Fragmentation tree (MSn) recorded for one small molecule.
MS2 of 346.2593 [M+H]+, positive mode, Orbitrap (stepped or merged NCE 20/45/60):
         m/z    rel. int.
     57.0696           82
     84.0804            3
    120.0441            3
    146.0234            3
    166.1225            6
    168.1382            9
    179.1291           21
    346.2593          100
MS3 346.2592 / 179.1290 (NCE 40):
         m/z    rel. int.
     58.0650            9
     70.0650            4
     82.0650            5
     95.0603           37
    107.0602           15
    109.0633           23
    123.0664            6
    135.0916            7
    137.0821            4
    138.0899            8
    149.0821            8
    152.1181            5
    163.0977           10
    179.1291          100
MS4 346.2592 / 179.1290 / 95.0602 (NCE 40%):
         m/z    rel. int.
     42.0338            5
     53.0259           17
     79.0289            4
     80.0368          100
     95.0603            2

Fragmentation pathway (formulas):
C19H32N5O+, minus C10H17NO gives C9H15N4+
1. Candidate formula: C19H31N5O
2. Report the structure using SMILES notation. CN(C)c1cc(N(C2CC2)C2CCN(C(=O)C(C)(C)C)CC2)ncn1
